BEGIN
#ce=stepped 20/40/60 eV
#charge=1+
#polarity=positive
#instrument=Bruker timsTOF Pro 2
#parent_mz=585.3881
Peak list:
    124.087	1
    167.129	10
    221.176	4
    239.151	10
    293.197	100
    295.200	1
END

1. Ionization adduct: [2M+H]+
2. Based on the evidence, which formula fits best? C15H24N4O2
3. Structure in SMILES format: CC(OCC1CC1)C(=O)N1CCn2c(nnc2C(C)C)C1
